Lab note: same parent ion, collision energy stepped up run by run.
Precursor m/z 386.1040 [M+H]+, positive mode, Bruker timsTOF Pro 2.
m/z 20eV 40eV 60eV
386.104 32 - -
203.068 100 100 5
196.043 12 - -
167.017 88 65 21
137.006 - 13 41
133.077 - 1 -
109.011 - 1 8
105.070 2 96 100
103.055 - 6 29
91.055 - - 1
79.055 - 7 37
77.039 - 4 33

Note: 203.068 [C10H10F3O+] is the top peak at low CE, replaced by 105.070 [C8H9+] once the energy is high.
1. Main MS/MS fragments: 203.068 C10H10F3O+; 137.006 C7H5OS+; 105.070 C8H9+; 103.055 C8H7+
2. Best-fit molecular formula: C18H18F3NO3S
3. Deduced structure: Cc1ccc(CNC(=O)c2cc3c(s2)CCOC3)c(OCC(F)(F)F)c1
